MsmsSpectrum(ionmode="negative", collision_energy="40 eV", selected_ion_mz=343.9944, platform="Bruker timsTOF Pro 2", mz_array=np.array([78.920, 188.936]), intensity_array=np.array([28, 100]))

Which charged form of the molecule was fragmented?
[M-H]-
Which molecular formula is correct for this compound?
C13H13BrFNO4
Main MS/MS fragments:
188.936 C6H3BrFO-; 78.920 Br-
Structure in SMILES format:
O=C(COc1ccc(Br)cc1F)NC1(C(=O)O)CCC1
